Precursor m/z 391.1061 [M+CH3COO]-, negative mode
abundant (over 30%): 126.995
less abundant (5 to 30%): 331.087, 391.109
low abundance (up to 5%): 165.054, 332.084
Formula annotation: C17H17ClN2O3
Assign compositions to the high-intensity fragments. 331.087 C17H16ClN2O3-, 126.995 C6H4ClO-
What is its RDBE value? 10
Anyone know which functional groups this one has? carboxylic acid, tertiary amine, benzene ring, pyridine, pyrrolidine, aryl chloride
Annotation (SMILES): OC(=O)c1cccnc1CN1CCC(Oc2ccccc2Cl)C1
MS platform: Bruker timsTOF Pro 2
Energy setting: 20/40/60 eV combined
Collision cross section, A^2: 194.4
